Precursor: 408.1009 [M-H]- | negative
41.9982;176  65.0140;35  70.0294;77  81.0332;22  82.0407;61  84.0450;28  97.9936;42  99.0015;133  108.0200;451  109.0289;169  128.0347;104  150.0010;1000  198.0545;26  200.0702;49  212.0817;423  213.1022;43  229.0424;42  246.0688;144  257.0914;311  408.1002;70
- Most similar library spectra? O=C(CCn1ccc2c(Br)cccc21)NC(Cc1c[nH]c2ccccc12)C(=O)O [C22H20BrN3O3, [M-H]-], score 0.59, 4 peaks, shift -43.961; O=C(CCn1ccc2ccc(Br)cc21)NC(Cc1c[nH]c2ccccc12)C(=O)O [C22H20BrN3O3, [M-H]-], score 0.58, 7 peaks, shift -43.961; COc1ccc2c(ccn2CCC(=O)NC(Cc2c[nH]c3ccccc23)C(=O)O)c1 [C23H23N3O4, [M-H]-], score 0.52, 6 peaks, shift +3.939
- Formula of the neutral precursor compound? C21H19N3O4S
- how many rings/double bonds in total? 14
- Which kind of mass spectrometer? Orbitrap ID-X, MSn scans merged into one pseudo-MS2
- CE: stepped or merged NCE 20/30/40/60
